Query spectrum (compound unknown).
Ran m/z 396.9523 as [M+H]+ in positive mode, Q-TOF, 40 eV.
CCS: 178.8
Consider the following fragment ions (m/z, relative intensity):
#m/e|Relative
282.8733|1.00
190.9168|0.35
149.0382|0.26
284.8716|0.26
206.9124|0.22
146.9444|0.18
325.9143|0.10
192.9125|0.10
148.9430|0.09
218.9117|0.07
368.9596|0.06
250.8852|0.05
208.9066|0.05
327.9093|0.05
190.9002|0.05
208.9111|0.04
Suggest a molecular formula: C11H13BrN2O5S2
Elucidated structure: c1(S(=O)(=O)N2CCNC(=O)C2C)sc(C(=O)OC)cc1Br
